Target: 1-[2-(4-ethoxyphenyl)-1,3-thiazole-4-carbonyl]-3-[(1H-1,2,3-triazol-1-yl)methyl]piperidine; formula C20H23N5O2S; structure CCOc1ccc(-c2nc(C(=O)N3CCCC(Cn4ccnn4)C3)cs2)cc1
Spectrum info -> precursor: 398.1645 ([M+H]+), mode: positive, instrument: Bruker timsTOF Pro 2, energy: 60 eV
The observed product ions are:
dominant (30-100%): 119.037, 132.045, 176.017 [C9H6NOS+], 204.049 [C11H10NOS+]
intermediate (5-30%): 125.007, 147.069, 149.007, 153.038, 160.077, 232.044 [C12H10NO2S+]
minor (0-5%): 137.006, 144.045, 148.023 [C8H6NS+], 158.007 [C9H4NS+], 165.038, 204.012 [C10H6NO2S+]
CCS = 194.9
